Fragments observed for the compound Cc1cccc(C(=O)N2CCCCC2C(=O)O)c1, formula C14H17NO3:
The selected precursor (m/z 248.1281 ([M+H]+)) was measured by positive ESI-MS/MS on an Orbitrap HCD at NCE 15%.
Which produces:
84.081: 265 C5H10N+
119.049: 1000 C8H7O+
202.123: 112 C13H16NO+
230.118: 22 C14H16NO2+
248.128: 221 C14H18NO3+
